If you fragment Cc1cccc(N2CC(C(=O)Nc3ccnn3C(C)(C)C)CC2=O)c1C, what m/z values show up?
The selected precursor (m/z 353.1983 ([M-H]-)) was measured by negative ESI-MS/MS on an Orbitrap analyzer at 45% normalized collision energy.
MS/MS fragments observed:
| m/z | rel. int. |
|---|---|
| 220.1087 | 100 |
| 164.0460 | 36 |
| 176.0461 | 31 |
| 82.0406 | 25 |
| 136.0512 | 19 |
| 120.0563 | 15 |
| 214.0870 | 14 |
| 192.1137 | 11 |
| 202.0869 | 11 |
| 67.0297 | 10 |
| 174.0919 | 8 |
| 120.0814 | 7 |
| 150.0669 | 4 |
| 108.0200 | 4 |
| 176.1189 | 3 |
| 156.0812 | 2 |
